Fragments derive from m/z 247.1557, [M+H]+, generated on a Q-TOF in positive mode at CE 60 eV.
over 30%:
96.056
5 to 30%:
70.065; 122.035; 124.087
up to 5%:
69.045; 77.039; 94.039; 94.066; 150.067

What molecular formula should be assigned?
C13H18N4O
Which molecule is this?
1-{4H,5H,6H,7H-pyrazolo[1,5-a]pyrimidine-4-carbonyl}-5-azaspiro[2.4]heptane
Compound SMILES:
O=C(C1CC12CCNC2)N1CCCn2nccc21
